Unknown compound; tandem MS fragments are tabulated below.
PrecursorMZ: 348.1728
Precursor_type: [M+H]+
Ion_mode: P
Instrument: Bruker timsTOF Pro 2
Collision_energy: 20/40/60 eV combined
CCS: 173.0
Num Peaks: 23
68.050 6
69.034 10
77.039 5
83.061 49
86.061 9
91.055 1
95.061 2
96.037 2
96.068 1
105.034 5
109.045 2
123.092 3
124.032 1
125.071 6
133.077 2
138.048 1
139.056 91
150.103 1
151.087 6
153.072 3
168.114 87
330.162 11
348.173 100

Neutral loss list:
H2O (water) to 330.162
Empirical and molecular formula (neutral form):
C18H22FN3O3
Substructures:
amide, alcohol, methoxy, benzene ring, pyrazole, aryl fluoride
Resolved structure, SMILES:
COc1ccc(CCC(=O)NC2CC(O)C2n2cc(C)cn2)cc1F
